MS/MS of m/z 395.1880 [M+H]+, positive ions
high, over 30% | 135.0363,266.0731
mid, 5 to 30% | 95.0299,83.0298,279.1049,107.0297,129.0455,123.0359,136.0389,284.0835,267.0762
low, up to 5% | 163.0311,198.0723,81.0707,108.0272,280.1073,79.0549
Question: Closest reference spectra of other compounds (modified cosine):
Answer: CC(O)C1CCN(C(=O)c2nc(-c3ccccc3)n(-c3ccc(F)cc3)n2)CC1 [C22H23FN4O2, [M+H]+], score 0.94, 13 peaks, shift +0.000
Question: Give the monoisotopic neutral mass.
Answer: 394.1805
Question: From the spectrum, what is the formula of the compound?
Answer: C22H23FN4O2
Question: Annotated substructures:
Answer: amide, alcohol, benzene ring, aryl fluoride
Question: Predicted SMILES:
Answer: CN(C(=O)c1nc(-c2ccccc2)n(-c2ccc(F)cc2)n1)C1CCC(O)CC1
Question: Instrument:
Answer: Bruker timsTOF Pro 2
Question: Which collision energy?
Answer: 60 eV
Question: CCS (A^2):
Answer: 197.6
